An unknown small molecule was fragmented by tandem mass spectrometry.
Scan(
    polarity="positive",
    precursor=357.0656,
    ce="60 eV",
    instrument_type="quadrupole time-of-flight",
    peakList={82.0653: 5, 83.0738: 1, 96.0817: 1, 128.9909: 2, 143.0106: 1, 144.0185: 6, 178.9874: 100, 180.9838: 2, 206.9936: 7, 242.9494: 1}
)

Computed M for [M+H]+: 357.0656 - 1.0073 = 356.0583
Of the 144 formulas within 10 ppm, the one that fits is C13H16ClF3N2O2S (+2.8 ppm, RDBE 5).
Product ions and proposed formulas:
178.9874 C7H3ClF3+, loss of C6H14N2O2S
144.0185 C7H3F3+, loss of C6H14ClN2O2S
82.0653 C5H8N+, loss of C8H9ClF3NO2S
Candidate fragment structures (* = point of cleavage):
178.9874 *c1ccc(Cl)c(C(F)(F)F)c1
144.0185 *c1ccc(*)c(C(F)(F)F)c1
82.0653 *CC1CCN(*)C1
Annotated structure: ({1-[4-chloro-3-(trifluoromethyl)benzenesulfonyl]pyrrolidin-3-yl}methyl)(methyl)amine (C13H16ClF3N2O2S), c1cc(Cl)c(C(F)(F)F)cc1S(=O)(=O)N1CCC(CNC)C1
